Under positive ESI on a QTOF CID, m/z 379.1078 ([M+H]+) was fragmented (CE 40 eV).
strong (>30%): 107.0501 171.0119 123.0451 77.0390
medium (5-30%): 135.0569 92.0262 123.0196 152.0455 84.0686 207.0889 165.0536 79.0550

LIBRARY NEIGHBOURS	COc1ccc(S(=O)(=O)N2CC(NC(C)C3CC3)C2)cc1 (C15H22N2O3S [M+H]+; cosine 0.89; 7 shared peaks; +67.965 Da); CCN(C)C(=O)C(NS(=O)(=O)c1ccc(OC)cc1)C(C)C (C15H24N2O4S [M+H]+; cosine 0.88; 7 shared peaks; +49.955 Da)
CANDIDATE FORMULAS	C15H24FN2O2PS2 (+1.2 ppm), C16H18N4O5S (+1.9 ppm), C20H18F3O2P (+2.3 ppm), C12H26O9S2 (-3.4 ppm), C18H19ClN2O5 (+6.0 ppm); 153 CHNOPSFCl formulas within 10 ppm
FORMULA	C16H18N4O5S
FRAGMENTS	171.0119 C7H7O3S+, 107.0501 C7H7O+, 77.0390 C6H5+
DIAGNOSTIC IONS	77.0390 = phenyl
SMILES	COc1ccc(S(=O)(=O)N2CCN(C(=O)c3ccc(=O)[nH]n3)CC2)cc1
NAME	6-[4-(4-methoxybenzenesulfonyl)piperazine-1-carbonyl]-2,3-dihydropyridazin-3-one
